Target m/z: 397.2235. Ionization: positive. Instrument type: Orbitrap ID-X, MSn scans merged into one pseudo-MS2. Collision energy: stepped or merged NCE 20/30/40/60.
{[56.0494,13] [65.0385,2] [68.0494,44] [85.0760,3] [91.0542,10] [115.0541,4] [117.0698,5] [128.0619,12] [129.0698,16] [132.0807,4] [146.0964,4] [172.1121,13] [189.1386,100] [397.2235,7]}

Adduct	[M+H]+
Neutral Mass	396.2161
Formula	C22H28N4O3
Fragments	189.1386 C12H17N2+, 172.1121 C12H14N+, 129.0698 C10H9+, 68.0494 C4H6N+, 56.0494 C3H6N+
Diagnostic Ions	91.0542 = benzyl/tropylium
Groups	amide; primary amine; tertiary amine; benzene ring; piperazine; pyrrolidine; furan
Smiles	CC(C(=O)N1CCN(C(=O)c2ccco2)CC1)N1CC(N)C(c2ccccc2)C1
